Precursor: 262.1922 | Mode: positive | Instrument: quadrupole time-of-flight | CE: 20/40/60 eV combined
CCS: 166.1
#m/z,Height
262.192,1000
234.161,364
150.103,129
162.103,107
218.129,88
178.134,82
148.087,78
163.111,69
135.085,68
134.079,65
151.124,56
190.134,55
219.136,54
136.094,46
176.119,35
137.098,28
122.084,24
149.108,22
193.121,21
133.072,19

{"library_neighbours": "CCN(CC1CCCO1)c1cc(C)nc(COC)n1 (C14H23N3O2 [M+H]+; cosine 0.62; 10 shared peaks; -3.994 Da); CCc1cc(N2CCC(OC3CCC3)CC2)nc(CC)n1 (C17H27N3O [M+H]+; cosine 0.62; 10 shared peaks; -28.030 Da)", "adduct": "[M+H]+", "formula": "C15H23N3O", "groups": "morpholine, pyrimidine", "smiles": "CC1CN(c2cc(C(C)C)ncn2)CC2(CCC2)O1"}
